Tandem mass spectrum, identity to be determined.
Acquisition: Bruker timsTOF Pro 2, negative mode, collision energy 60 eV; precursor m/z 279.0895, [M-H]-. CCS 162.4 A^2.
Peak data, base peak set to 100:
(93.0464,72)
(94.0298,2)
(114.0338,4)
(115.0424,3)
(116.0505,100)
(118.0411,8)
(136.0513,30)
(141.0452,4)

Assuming [M-H]-, what neutral mass results? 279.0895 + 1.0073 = 280.0968 Da.
Formula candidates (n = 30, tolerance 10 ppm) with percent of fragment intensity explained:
C12H13FN4O3 -1.4 ppm, 100%
C15H12N4O2 +2.7 ppm, 100%
C13H17N2O3P -3.2 ppm, 100%
C14H17ClN2O2 -3.9 ppm, 100%
C10H13ClN8 +5.7 ppm, 100%
Equally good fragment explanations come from C15H12N4O2 and C10H13ClN8. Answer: C15H12N4O2, with +2.7 ppm error and RDBE 12.
Explained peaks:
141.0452 C9H5N2-, loss of C6H6N2O2
136.0513 C6H6N3O-, loss of C9H5NO
118.0411 C6H4N3-, loss of C9H7NO2
116.0505 C8H6N-, loss of C7H5N3O2
115.0424 C8H5N-, loss of C7H6N3O2
114.0338 C8H4N-, loss of C7H7N3O2
93.0464 C5H5N2-, loss of C10H6N2O2
Possible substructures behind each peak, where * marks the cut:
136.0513 *Nc1ccc(C(N)=O)nc1
116.0505 *c1cccc2cc[nH]c12
115.0424 *c1cccc2cc[nH]c12
114.0338 *c1cccc2cc[nH]c12
Taken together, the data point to NC(=O)c1ccc(NC(=O)c2cccc3cc[nH]c23)cn1 (C15H12N4O2).
